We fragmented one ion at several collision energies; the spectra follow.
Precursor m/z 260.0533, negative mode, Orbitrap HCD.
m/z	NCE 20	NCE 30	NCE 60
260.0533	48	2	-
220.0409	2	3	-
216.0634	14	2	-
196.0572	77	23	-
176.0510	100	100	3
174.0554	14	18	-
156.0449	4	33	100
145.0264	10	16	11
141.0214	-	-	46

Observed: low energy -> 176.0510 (C10H7FNO-) base peak; high energy -> 156.0449 (C10H6NO-) base peak.
Adduct: [M-H]-
Which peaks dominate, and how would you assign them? 216.0634 C10H9F3NO-; 196.0572 C10H8F2NO-; 176.0510 C10H7FNO-; 174.0554 C10H8NO2-; 156.0449 C10H6NO-; 145.0264 C7H4F3-; 141.0214 C9H3NO-
What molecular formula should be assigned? C11H10F3NO3
SMILES: CN(CC(=O)O)C(=O)c1cccc(C(F)(F)F)c1
